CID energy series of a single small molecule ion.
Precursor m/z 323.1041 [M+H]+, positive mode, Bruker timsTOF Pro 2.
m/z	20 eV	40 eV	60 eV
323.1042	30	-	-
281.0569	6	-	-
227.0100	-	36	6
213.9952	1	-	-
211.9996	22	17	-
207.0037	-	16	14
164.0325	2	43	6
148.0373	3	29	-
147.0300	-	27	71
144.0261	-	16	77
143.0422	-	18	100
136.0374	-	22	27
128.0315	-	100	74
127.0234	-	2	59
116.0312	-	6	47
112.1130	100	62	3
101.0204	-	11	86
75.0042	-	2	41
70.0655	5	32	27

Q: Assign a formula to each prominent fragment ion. 227.0100 C6H6F3N2O2S+; 211.9996 C6H5F3NO2S+; 207.0037 C6H5F2N2O2S+; 148.0373 C6H5F3N+; 112.1130 C7H14N+; 70.0655 C4H8N+
Composition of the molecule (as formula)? C13H17F3N2O2S
Write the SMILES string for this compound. O=S(=O)(c1ccc(C(F)(F)F)nc1)N(C(C)C)C1CCC1
